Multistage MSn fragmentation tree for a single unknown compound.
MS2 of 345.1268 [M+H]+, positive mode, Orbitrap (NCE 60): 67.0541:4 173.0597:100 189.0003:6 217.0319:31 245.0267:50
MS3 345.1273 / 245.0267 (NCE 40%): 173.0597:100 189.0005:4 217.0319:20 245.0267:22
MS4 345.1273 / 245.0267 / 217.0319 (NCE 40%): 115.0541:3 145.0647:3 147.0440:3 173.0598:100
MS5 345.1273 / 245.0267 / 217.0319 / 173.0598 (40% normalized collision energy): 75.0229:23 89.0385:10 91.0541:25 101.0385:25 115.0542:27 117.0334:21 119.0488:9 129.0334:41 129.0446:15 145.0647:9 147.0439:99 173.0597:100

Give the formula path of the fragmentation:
C18H21N2O3S+, minus C5H12N2 gives C13H9O3S+, minus CO gives C12H9O2S+, minus CS gives C11H9O2+
Formula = C18H20N2O3S
Smiles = NC(CNC(=O)c1ccc(-c2ccc3c(c2)OCCO3)s1)C1CC1
